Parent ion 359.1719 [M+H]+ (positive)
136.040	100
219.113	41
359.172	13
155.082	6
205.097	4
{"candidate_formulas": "C11H28ClN6O3P (-0.8 ppm), C18H22N4O4 (+1.4 ppm), C14H27FO9 (+2.0 ppm), C13H28FN2O6P (-6.4 ppm); 67 CHNOPSFCl formulas within 10 ppm", "formula": "C18H22N4O4", "fragments": "219.113 C12H15N2O2+, 205.097 C11H13N2O2+, 155.082 C7H11N2O2+, 136.040 C7H6NO2+", "smiles": "COc1ncccc1C(=O)N1CCCCC1c1nnc(C2CCCO2)o1", "instrument": "Bruker timsTOF Pro 2", "collision_energy": "20 eV", "ccs": "185.1"}
